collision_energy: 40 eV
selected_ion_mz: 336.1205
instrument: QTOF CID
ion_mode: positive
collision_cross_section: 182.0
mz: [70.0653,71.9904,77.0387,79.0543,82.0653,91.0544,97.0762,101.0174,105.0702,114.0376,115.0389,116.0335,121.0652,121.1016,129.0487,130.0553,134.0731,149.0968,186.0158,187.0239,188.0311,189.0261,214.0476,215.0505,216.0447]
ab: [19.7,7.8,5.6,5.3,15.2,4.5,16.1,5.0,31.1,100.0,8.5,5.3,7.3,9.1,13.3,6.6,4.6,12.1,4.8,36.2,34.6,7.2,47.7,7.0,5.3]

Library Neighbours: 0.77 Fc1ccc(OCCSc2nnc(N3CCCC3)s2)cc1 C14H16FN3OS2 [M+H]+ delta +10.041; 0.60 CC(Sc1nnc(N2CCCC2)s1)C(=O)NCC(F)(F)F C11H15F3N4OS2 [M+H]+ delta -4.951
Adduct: [M+H]+
Neutral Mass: 335.1126
Candidate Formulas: C13H22FN3O2S2 (-1.6 ppm), C16H21N3OS2 (+1.8 ppm), C15H20ClF2NO3 (+9.7 ppm); 66 CHNOPSFCl formulas within 10 ppm
Formula: C16H21N3OS2
Rdbe: 8
Smiles: Cc1ccc(C)c(OCCSc2nnc(N3CCCC3)s2)c1
